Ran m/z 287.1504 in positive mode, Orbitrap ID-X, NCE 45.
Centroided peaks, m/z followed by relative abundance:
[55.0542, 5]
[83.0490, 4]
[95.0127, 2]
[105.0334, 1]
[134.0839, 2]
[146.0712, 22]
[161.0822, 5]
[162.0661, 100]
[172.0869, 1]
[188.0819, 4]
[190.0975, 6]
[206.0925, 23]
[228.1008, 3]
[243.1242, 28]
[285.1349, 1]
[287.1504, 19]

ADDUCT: [M+H]+
NEUTRAL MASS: 286.1430
PRECURSOR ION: C15H19N4O2+
FRAGMENTS: 243.1242 C13H15N4O+; 146.0712 C8H8N3+; 55.0542 C4H7+
FORMULA: C15H18N4O2
RDBE: 9
GROUPS: pyridine; morpholine
SMILES: CC1(c2nc(-c3ccnc(N4CCOCC4)c3)no2)CC1
